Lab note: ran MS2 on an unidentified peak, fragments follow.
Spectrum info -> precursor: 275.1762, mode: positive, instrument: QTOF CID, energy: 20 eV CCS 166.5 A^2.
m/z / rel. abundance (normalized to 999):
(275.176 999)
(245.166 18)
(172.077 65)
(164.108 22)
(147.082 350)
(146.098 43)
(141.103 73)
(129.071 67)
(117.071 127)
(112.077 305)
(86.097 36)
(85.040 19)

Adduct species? [M+H]+. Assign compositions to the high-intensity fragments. 172.077 C11H10NO+; 147.082 C10H11O+; 146.098 C10H12N+; 141.103 C7H13N2O+; 129.071 C10H9+; 117.071 C9H9+; 112.077 C6H10NO+; 86.097 C5H12N+. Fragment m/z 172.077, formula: C11H10NO+. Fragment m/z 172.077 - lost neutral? C5H13NO. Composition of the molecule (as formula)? C16H22N2O2. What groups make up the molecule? urea, benzene ring. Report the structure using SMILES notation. CC1CN(C(=O)NCc2cccc3c2CCOC3)C1C.
